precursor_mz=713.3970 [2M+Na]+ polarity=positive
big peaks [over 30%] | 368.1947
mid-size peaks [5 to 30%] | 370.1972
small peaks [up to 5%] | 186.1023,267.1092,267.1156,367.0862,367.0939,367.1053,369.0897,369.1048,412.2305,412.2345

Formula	C19H27N3O3
Precursor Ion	C38H54N6NaO6+
Smiles	CC(=O)NCC(=O)NCC(=O)NCC1(c2cccc(C)c2)CCCC1
Instrument	Bruker timsTOF Pro 2
Collision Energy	stepped 20/40/60 eV
Ccs	268.5
